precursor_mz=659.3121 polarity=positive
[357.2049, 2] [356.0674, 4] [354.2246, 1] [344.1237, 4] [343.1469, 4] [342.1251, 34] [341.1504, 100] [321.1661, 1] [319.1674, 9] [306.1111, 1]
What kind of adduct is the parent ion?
[2M+Na]+
What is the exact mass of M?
318.1613
Proposed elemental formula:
C14H26N2O4S
Annotate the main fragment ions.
341.1504 C14H26N2NaO4S+
MS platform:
Bruker timsTOF Pro 2
Collision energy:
20 eV
Collision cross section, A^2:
237.3
